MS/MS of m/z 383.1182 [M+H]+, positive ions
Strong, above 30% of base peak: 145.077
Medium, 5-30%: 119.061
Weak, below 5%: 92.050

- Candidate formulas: C19H18N4O3S (+2.5 ppm), C14H25Cl2N4O2P (+4.5 ppm), C21H16F2N2O3 (-5.2 ppm), C14H23ClN2O8 (-8.8 ppm); 152 CHNOPSFCl formulas within 10 ppm
- What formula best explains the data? C19H18N4O3S
- Peak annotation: 145.077 C9H9N2+, 119.061 C7H7N2+
- IHD? 13
- Substructures: ester, pyridine, thiophene, imidazole, pyrimidine
- SMILES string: CCOC(=O)c1sc2ncn(Cc3cn4cccc(C)c4n3)c(=O)c2c1C
- Which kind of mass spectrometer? Bruker timsTOF Pro 2
- Collision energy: 40 eV
- CCS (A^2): 194.4
